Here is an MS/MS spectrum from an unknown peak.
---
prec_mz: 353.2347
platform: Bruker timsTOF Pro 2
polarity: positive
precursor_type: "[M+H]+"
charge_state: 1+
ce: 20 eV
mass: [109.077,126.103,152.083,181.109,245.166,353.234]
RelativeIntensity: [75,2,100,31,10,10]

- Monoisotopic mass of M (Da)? 352.2263
- What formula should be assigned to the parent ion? C21H29N4O+
- Annotate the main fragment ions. 181.109 C8H13N4O+, 152.083 C7H10N3O+, 109.077 C6H9N2+
- Assign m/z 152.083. C7H10N3O+
- What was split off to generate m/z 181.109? C13H16
- Give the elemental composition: C21H28N4O
- What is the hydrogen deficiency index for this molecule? 10
- Functional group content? urea; benzene ring; pyrazole
- Proposed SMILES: N(C(=O)N1CC2(CCCCC2)C1c1ccccc1)C(C)c1ccn(C)n1
